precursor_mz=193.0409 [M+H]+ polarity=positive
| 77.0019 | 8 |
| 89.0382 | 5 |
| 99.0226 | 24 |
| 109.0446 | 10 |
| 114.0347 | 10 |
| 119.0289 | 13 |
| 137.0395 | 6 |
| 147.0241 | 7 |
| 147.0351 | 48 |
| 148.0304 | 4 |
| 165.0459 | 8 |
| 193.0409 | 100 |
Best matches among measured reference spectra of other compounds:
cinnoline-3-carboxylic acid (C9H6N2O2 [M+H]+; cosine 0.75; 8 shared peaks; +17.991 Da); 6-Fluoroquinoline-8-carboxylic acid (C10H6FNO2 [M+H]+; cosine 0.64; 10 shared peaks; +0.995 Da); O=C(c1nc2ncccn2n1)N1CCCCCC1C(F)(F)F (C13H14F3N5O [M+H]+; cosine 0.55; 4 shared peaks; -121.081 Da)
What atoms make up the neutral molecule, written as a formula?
C9H5FN2O2
Top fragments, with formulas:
165.0459 C8H6FN2O+; 147.0351 C8H4FN2+; 109.0446 C7H6F+
Identify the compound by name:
7-fluorocinnoline-3-carboxylic acid
Can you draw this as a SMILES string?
n1nc2cc(F)ccc2cc1C(=O)O
Which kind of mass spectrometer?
Orbitrap ID-X
Which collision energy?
stepped or merged NCE 20/45/60
